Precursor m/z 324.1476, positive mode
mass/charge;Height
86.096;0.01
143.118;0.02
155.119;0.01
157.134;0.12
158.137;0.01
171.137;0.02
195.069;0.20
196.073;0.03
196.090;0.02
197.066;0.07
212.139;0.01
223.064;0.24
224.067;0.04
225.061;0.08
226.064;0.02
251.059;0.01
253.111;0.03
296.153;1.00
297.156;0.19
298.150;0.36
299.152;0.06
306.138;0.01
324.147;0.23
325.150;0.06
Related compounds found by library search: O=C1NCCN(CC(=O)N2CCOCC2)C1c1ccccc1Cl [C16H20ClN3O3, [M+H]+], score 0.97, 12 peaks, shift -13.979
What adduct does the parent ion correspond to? [M+H]+
Possible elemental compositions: C11H19F2N5O4 (-0.6 ppm), C16H22ClN3O2 (+0.8 ppm), C17H17N5O2 (+6.5 ppm); 35 CHNOPSFCl formulas within 10 ppm
So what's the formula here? C16H22ClN3O2
Characteristic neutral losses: CO (carbon monoxide) to 296.153
Tentative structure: Clc1ccccc1C1C(=O)NCCN1CC(=O)NCC(C)C
Name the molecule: 2-[2-(2-chlorophenyl)-3-oxopiperazin-1-yl]-N-(2-methylpropyl)acetamide
Instrument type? Bruker timsTOF Pro 2
Energy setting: 20 eV
Collision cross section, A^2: 176.4
